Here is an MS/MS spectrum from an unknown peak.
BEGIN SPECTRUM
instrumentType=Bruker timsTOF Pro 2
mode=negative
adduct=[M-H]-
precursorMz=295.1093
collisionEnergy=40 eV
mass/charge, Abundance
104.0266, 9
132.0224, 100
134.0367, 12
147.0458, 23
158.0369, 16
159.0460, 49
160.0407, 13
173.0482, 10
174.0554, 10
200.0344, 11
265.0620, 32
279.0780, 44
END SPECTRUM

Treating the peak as [M-H]- leaves a neutral of 295.1093 + 1.0073 = 296.1166 Da.
10 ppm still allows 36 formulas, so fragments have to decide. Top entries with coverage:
C12H19F3N2OS -1.5 ppm, 100%
C17H16N2O3 +1.6 ppm, 100%
C12H17ClN6O +4.5 ppm, 100%
C11H17N6O2P +5.1 ppm, 100%
C10H13FN8O2 +6.8 ppm, 100%
Equal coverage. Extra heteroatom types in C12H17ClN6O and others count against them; C17H16N2O3 stands (+1.6 ppm, RDBE 11).
Assign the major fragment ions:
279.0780 C16H11N2O3-, loss of CH4
265.0620 C15H9N2O3-, loss of C2H6
159.0460 C10H7O2-, loss of C7H8N2O
147.0458 C9H7O2-, loss of C8H8N2O
132.0224 C8H4O2-, loss of C9H11N2O
Fragmentation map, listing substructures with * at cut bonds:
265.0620 *Oc1cccc2cc(C(*)NC(=O)c3cccnc3)oc12
147.0458 *c1cc2cccc(OC)c2o1
132.0224 *Oc1cccc2cc(*)oc12
Identity: N-[1-(7-methoxy-1-benzofuran-2-yl)ethyl]pyridine-3-carboxamide, C17H16N2O3, structure COc1cccc2cc(C(C)NC(=O)c3cccnc3)oc12.
